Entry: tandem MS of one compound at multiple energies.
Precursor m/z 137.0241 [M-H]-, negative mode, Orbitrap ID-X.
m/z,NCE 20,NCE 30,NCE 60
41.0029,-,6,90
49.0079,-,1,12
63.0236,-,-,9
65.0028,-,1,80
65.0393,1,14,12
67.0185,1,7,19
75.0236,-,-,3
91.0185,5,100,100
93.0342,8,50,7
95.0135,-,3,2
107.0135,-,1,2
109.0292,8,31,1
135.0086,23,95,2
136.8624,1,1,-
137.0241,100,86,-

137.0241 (C7H5O3-) dominates at low energy and 91.0185 (C6H3O-) at high energy.
Neutral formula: C7H6O3
Natural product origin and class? Shikimates and Phenylpropanoids; Phenolic acids (C6-C1)
Which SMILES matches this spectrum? Oc1ccc(C=O)c(O)c1
Name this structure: 2,4-DIHYDROXYBENZALDEHYDE
